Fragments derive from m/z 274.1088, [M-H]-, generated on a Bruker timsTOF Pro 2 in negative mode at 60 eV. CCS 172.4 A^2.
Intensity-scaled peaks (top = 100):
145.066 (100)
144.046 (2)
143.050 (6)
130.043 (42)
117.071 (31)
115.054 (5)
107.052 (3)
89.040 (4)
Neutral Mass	275.1158
Precursor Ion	C15H16NO4-
Fragments	145.066 C10H9O-; 143.050 C10H7O-; 130.043 C9H6O-; 117.071 C9H9-; 115.054 C9H7-; 107.052 C7H7O-; 89.040 C7H5-
Formula	C15H17NO4
Rdbe	8
Smiles	Cc1ccc2c(c1)C=C(C(=O)NC(C)CC(=O)O)CO2
